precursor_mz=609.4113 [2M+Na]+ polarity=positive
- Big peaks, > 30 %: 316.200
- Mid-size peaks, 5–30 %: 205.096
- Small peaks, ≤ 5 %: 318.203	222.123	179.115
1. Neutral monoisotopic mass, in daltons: 293.2103
2. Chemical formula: C16H27N3O2
3. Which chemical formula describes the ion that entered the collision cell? C32H54N6NaO4+
4. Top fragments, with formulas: 316.200 C16H27N3NaO2+; 222.123 C11H16N3O2+; 205.096 C9H14N2NaO2+
5. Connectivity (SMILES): O=C(NCCNC(=O)C1CCCC1)NC(C1CC1)C1CC1
6. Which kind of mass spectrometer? Bruker timsTOF Pro 2
7. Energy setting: 60 eV
8. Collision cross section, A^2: 250.8
